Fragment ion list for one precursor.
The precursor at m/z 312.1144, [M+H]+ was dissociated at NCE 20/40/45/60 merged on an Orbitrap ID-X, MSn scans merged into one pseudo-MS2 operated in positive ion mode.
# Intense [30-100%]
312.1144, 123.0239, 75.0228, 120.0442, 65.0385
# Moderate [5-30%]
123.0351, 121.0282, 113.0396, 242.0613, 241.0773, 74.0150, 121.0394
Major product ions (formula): 123.0239 C7H4FO+, 120.0442 C7H6NO+, 75.0228 C6H3+. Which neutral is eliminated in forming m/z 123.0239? C10H11N3O. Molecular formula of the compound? C17H14FN3O2. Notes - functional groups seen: amide; benzene ring; aryl fluoride. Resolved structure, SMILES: CCc1nnc(-c2ccc(NC(=O)c3ccc(F)cc3)cc2)o1.
